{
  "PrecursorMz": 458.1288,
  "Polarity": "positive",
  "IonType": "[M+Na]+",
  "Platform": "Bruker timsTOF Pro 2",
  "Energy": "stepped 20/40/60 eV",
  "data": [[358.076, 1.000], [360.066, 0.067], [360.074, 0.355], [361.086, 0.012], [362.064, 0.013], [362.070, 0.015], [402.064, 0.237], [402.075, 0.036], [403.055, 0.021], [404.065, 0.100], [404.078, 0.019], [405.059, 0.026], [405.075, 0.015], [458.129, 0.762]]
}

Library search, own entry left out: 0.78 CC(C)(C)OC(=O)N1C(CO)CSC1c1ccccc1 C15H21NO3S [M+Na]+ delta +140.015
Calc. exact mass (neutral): 435.1383
Formulas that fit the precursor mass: C14H28F2N3O6PS (-2.0 ppm), C12H28ClFN7O3PS (+2.6 ppm), C21H26ClN3O3S (+2.8 ppm), C15H27F2NO9S (+4.9 ppm), C12H25F3N7O3PS (-7.7 ppm); 209 CHNOPSFCl formulas within 10 ppm
What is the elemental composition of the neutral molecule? C21H26ClN3O3S
Molecular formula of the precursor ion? C21H26ClN3NaO3S+
Top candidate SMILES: CC1CC(CNC(=O)OC(C)(C)C)CN1C(=O)c1csc(-c2ccc(Cl)cc2)n1
